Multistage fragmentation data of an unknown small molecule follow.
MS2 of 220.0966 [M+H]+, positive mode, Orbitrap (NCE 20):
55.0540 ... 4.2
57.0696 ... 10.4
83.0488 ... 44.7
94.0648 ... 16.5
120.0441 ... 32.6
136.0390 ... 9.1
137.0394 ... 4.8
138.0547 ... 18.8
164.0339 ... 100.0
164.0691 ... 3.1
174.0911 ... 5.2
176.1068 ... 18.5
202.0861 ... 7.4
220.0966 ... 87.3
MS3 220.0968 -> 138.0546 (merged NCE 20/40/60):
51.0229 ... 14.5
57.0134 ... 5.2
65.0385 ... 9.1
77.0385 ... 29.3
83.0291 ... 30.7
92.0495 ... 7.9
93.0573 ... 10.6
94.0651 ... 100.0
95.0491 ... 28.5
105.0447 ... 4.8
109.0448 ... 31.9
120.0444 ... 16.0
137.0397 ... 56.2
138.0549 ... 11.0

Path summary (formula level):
C12H14NO3+ -(C5H6O)-> C7H8NO2+
Question: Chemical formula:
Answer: C12H13NO3
Question: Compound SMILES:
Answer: CC1CC1C(=O)Nc1ccc(C(=O)O)cc1
